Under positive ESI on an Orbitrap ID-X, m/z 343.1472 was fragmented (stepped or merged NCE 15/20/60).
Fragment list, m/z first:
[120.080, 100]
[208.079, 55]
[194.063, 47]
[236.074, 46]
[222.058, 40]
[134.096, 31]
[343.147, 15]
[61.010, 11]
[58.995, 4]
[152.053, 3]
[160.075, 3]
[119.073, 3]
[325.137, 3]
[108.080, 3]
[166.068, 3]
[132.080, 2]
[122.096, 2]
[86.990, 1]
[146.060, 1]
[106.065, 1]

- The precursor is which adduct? [M+H]+
- MolecularFormula: C19H22N2O2S
- Anyone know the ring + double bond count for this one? 10
- Annotated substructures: amide, thioether, benzene ring
- Structure, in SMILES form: CCc1ccccc1NC(=O)CSCC(=O)Nc1ccc(C)cc1
- Title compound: 2-{[2-(2-ethylanilino)-2-oxoethyl]sulfanyl}-N-(4-methylphenyl)acetamide
